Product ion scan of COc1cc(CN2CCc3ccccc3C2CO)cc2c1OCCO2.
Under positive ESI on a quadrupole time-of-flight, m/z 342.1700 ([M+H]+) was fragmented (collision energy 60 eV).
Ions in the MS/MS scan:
large [30-100%]: [179.0708	153.0548	120.0208	92.0259	77.0388]
medium [5-30%]: [91.0543]
Collision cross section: 183.6
